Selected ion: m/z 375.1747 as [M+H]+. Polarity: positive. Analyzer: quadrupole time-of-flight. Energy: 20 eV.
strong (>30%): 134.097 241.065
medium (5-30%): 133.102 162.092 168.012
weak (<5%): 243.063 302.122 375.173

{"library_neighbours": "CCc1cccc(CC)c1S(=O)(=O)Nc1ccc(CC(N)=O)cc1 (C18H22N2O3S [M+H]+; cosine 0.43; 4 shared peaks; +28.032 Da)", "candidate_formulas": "C14H32Cl2N4OS (+0.1 ppm), C16H29ClF2O5 (+0.7 ppm), C20H26N2O3S (+2.7 ppm), C16H32ClFO4S (-5.2 ppm); 89 CHNOPSFCl formulas within 10 ppm", "formula": "C20H26N2O3S", "smiles": "Cc1cc(C)c(C)c(S(=O)(=O)NC(C(=O)N(C)C)c2ccccc2)c1C"}
